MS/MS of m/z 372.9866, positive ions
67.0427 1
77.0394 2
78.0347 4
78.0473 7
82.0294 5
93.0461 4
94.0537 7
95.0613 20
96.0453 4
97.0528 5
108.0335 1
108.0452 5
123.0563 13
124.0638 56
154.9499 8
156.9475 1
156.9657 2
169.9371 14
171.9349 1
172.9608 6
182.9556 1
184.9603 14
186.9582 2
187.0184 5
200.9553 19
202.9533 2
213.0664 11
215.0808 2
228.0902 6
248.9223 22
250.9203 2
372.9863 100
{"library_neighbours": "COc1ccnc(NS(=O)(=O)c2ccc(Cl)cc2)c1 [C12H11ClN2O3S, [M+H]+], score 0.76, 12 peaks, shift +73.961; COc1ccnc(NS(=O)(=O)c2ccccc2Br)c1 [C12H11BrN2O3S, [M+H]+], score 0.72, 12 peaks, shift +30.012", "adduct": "[M+H]+", "formula": "C13H13BrN2O4S", "smiles": "COc1ccnc(NS(=O)(=O)c2ccc(OC)cc2Br)c1", "instrument": "Bruker timsTOF Pro 2", "collision_energy": "20/40/60 eV combined", "ccs": "245.8"}
